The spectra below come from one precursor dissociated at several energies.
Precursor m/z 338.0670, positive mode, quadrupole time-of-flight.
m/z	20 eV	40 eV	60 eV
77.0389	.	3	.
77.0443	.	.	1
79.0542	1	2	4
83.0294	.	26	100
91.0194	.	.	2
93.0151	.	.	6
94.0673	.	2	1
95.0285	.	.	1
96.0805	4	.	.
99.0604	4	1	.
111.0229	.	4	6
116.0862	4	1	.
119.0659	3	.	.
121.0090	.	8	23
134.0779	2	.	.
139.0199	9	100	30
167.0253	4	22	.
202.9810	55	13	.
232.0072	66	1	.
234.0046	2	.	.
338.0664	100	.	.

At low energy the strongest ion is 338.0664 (C13H15F3NO4S+), but at high energy 83.0294 (C5H4F+) outgrows it.
ADDUCT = [M+H]+
FRAGMENTS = 232.0072 C8H7FNO4S+, 202.9810 C7H4FO4S+, 83.0294 C5H4F+
FORMULA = C13H14F3NO4S
SMILES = c1c(S(=O)(=O)N2CC(C)(CC(F)F)C2)ccc(C(=O)O)c1F
NAME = 4-{[3-(2,2-difluoroethyl)-3-methylazetidin-1-yl]sulfonyl}-2-fluorobenzoic acid
